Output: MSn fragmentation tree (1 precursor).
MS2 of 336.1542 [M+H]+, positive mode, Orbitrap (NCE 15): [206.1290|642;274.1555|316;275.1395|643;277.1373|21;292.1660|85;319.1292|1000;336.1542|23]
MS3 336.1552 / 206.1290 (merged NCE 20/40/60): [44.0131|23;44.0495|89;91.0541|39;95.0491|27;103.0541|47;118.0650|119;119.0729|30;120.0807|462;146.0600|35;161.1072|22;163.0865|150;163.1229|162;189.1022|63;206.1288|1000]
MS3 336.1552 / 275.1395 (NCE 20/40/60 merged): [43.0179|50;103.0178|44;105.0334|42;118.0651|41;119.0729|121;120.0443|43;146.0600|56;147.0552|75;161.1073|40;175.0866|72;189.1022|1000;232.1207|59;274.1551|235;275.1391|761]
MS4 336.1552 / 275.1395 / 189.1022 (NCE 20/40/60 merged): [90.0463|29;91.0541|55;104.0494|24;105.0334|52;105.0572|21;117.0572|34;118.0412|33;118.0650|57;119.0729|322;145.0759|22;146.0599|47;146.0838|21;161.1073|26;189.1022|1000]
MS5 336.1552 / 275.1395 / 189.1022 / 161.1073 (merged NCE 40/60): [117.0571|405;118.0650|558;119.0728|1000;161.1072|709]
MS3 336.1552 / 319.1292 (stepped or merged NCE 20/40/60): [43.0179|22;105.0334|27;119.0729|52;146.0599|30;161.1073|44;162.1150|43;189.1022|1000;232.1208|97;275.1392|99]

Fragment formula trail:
C16H22N3O5+, minus C5H6O4 gives C11H16N3O+
C16H22N3O5+, minus CH3NO2 gives C15H19N2O3+, minus C4H6O2 gives C11H13N2O+, minus CO gives C10H13N2+
C16H22N3O5+, minus H3N gives C16H19N2O5+
{"formula": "C16H21N3O5", "smiles": "COC(C)(C(=O)O)C(=O)N1CCN(c2ccc(C(N)=O)cc2)CC1"}
